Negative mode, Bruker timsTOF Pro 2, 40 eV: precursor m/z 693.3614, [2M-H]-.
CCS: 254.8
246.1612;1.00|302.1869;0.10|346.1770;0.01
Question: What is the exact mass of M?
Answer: 347.1845
Question: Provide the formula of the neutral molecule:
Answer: C18H25N3O4
Question: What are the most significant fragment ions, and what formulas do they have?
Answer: 302.1869 C17H24N3O2-; 246.1612 C14H20N3O-
Question: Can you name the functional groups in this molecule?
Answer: carboxylic acid, amide, tertiary amine, benzene ring
Question: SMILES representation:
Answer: CC(C(=O)O)C(=O)Nc1cccc(NC(=O)CN2CCCCCC2)c1
